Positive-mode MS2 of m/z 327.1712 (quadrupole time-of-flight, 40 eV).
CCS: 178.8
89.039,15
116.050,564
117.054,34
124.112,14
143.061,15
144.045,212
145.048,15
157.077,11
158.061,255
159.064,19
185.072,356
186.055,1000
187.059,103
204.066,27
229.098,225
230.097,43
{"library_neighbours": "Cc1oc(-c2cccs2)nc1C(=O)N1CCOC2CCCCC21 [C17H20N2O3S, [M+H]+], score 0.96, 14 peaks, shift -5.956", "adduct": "[M+H]+", "candidate_formulas": "C19H22N2O3 (+2.7 ppm), C14H28FO5P (-5.9 ppm), C14H22F4N2O2 (+6.7 ppm); 40 CHNOPSFCl formulas within 10 ppm", "formula": "C19H22N2O3", "smiles": "C1CCC2OCCN(C(=O)c3nc(-c4ccccc4)oc3C)C2C1"}
